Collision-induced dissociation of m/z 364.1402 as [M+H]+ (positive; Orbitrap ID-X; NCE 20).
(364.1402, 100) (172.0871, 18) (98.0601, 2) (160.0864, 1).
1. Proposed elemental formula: C19H17N5O3
2. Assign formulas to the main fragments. 172.0871 C10H10N3+
3. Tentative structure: Cn1nc(-c2cccnc2)cc1CNC(=O)Cn1c(=O)oc2ccccc21
